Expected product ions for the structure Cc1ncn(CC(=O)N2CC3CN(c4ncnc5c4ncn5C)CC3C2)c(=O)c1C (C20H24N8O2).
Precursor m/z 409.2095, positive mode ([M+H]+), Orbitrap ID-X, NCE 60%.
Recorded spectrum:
[137.071,1.00] C7H9N2O+, [165.066,0.90] C8H9N2O2+, [155.081,0.54], [245.151,0.48] C12H17N6+, [68.049,0.47] C4H6N+, [69.033,0.16] C4H5O+, [107.060,0.12] C6H7N2+, [135.066,0.12] C6H7N4+, [125.071,0.04] C6H9N2O+, [109.076,0.03] C6H9N2+,
[66.034,0.03] C4H4N+, [96.081,0.03] C6H10N+
